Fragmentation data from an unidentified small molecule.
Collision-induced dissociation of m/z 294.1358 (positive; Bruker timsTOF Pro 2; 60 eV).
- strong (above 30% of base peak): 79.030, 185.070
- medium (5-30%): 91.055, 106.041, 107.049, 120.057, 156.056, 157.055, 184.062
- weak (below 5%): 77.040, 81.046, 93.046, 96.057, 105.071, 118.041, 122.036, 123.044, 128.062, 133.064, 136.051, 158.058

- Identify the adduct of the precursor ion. [M+H]+
- Proposed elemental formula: C16H15N5O
- Connectivity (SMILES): O=C(Nc1cc(CCc2ccccc2)n[nH]1)c1cnccn1
